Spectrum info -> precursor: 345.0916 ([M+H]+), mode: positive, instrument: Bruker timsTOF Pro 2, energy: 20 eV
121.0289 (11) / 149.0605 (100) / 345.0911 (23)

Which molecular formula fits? C17H16N2O4S
Structure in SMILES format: CCOc1ccc(-c2nc(-c3ccc(S(C)(=O)=O)cc3)no2)cc1
Library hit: 5-(4-ethoxyphenyl)-3-(4-methanesulfonylphenyl)-1,2,4-oxadiazole
